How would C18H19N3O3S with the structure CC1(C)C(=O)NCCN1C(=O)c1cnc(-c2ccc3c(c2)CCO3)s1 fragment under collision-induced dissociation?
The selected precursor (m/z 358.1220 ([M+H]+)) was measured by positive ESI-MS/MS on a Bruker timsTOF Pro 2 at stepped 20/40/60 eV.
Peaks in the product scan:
145.0532[9]
146.0597[5]
158.0608[3]
189.0250[9]
202.0326[42]
204.0484[23]
230.0284[19]
358.1222[100]
Collision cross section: 260.6
